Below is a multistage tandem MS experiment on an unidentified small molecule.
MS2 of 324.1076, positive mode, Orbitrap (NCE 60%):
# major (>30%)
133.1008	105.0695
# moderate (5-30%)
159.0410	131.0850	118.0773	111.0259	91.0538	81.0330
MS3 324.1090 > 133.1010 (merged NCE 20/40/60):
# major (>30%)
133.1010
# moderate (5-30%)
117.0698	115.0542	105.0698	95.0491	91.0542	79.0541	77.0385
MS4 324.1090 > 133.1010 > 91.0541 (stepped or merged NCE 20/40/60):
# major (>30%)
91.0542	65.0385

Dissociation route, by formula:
C16H22NO2S2+ -(C6H9NO2S2)-> C10H13+ -(C3H6)-> C7H7+
{"adduct": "[M+H]+", "formula": "C16H21NO2S2", "smiles": "Cc1cc(C)c(C)c(S(=O)(=O)NCCc2ccsc2)c1C"}
